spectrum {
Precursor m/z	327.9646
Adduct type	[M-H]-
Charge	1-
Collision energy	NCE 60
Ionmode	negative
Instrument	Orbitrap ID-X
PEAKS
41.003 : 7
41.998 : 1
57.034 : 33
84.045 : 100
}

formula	C12H12BrNO3S
smiles	CC(=O)N1C(C(=O)O)CSC1c1cccc(Br)c1
